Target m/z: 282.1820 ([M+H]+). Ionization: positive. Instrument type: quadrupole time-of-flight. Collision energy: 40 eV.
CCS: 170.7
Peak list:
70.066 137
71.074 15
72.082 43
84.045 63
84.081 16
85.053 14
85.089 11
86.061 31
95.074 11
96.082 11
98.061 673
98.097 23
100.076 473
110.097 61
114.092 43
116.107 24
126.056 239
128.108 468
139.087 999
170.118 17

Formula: C14H23N3O3
Smiles: c1(C)onc(C)c1N(C)CC(=O)N1CC(C)OC(C)C1
